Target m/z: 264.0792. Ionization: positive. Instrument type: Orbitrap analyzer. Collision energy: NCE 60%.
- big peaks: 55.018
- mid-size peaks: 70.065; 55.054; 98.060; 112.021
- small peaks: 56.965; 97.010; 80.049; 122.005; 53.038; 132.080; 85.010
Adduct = [M+H]+
Formula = C12H13N3O2S
Smiles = Cc1ccsc1-c1noc(C2CCC(=O)NC2)n1
